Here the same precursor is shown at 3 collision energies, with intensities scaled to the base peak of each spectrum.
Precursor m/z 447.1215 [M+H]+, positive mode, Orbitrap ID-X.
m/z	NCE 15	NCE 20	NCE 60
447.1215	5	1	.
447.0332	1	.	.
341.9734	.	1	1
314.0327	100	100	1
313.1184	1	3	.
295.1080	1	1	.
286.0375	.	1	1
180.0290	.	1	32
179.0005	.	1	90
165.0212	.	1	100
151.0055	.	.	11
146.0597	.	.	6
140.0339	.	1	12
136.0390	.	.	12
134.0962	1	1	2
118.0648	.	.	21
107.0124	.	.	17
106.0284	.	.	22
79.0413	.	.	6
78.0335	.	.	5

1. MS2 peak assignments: 314.0327 C15H9ClN3O3+; 179.0005 C8H4ClN2O+; 151.0055 C7H4ClN2+; 136.0390 C7H6NO2+; 118.0648 C8H8N+; 106.0284 C6H4NO+
2. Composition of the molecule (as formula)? C24H19ClN4O3
3. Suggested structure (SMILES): O=C(Cn1cccc(-c2nc(-c3ccc(Cl)cc3)no2)c1=O)N1CCCc2ccccc21
